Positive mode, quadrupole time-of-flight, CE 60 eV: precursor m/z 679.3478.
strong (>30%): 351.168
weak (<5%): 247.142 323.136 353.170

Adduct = [2M+Na]+
Neutral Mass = 328.1787
Formula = C19H24N2O3
Groups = amide, benzene ring, piperidine
Name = 4-cyclobutanecarbonyl-2-(piperidine-1-carbonyl)-3,4-dihydro-2H-1,4-benzoxazine
Smiles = O=C(C1CN(C(=O)C2CCC2)c2ccccc2O1)N1CCCCC1
